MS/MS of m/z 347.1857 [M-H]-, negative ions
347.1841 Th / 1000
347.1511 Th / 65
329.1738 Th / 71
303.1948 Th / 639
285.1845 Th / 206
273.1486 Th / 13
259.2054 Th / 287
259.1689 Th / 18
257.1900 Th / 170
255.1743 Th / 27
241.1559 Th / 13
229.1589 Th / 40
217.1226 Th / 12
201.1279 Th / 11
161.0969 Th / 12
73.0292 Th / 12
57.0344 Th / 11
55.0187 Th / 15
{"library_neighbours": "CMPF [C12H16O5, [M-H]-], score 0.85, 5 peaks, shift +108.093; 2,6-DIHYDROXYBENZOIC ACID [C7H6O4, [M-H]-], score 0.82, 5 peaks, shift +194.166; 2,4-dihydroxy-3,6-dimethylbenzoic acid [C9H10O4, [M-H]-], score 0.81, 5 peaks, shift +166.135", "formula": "C20H28O5", "neutral_losses": "H2O (water) to 329.1738; CO2 (carbon dioxide) to 303.1948", "class": "Diterpenoids", "np_class": "Terpenoids > Diterpenoids > Gibberellins", "name": "Gibberellin A14", "smiles": "C=C1CC23CC1CCC2C1(C)CCC(O)C(C)(C(=O)O)C1C3C(=O)O", "reported_from": "Gibberella fujikuroi, Fusarium fujikuroi", "instrument": "Orbitrap ID-X, MSn scans merged into one pseudo-MS2", "collision_energy": "merged NCE 20/40/45/60"}
